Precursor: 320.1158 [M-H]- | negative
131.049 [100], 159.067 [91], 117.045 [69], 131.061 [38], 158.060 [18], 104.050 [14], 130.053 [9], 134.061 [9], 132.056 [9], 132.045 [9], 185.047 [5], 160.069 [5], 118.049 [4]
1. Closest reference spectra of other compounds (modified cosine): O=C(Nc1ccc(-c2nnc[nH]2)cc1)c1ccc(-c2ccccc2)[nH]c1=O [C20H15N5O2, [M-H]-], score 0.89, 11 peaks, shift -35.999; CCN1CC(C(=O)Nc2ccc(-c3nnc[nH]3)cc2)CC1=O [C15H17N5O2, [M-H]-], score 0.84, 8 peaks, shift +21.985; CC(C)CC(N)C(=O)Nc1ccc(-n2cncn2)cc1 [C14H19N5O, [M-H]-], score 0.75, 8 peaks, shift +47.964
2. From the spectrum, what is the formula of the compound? C17H15N5O2
3. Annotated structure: c1nnc(-c2ccc(NC(=O)c3cc4c([nH]c3=O)CCC4)cc2)[nH]1
4. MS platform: Bruker timsTOF Pro 2
5. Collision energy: 60 eV
6. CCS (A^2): 181.0
